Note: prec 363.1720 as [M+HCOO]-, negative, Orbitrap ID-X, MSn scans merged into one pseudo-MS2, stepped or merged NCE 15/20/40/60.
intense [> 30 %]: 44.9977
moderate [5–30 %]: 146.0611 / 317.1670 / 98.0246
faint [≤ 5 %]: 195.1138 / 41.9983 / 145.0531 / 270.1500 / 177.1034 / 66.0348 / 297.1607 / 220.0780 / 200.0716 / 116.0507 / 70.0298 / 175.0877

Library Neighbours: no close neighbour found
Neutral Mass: 318.1744
Candidate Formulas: C15H27ClF4 (+0.2 ppm), C8H21F3N8O2 (-0.5 ppm), C18H23FN2O2 (-1.8 ppm), C21H22N2O (+1.8 ppm); 14 CHNOPSFCl formulas within 5 ppm
Formula: C18H23FN2O2
Neutral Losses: CH2O2 (formic acid from the adduct) to 317.1670
Groups: amide, lactam, benzene ring, aryl fluoride
Smiles: Cc1cccc(F)c1CNC(=O)C1CC(=O)N(C2CCCC2)C1
